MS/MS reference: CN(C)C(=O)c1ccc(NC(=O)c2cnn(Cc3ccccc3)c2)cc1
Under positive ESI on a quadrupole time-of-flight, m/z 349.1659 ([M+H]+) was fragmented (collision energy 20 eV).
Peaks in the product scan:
72.0445 5, 91.0546 68
214.0617 18, 255.1498 23
260.1183 9, 304.1083 16
349.1667 100
